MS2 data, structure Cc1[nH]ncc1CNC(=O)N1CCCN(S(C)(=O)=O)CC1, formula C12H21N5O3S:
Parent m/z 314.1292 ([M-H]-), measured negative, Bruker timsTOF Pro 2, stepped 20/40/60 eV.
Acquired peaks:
# mass  I(rel)  assignment
78.985  9  CH3O2S-
93.997  6  CH4NO2S-
177.070  100  C6H13N2O2S-
220.076  58  C7H14N3O3S-
271.124  6
314.130  4  C12H20N5O3S-
CCS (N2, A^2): 164.8
